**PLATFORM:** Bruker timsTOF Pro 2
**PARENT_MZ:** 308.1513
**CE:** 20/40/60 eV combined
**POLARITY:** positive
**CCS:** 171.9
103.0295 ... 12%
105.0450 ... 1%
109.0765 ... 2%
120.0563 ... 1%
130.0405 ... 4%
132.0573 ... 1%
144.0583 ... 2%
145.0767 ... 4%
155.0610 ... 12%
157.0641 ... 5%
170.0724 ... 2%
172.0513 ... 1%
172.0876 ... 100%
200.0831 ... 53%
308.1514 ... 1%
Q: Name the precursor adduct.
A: [M+H]+
Q: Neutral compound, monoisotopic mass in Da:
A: 307.1433
Q: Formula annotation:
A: C17H17N5O
Q: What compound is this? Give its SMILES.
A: Cc1cccc(NC(=O)C2CCCN2c2ncccc2C#N)n1
